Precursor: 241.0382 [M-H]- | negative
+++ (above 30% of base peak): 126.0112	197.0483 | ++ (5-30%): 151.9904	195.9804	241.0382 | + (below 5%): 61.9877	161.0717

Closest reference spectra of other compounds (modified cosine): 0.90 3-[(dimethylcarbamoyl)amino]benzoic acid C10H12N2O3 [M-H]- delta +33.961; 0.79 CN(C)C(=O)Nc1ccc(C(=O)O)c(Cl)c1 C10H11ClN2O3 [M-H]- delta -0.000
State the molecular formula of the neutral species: C10H11ClN2O3
What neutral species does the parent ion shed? CO2 (carbon dioxide) to 197.0483; C2H7N (dimethylamine or ethylamine) to 195.9804
Which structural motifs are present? carboxylic acid; urea; benzene ring; aryl chloride
What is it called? 2-chloro-5-[(dimethylcarbamoyl)amino]benzoic acid
Give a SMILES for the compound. CN(C)C(=O)Nc1ccc(Cl)c(C(=O)O)c1
Instrument: Orbitrap ID-X
Collision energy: NCE 15%
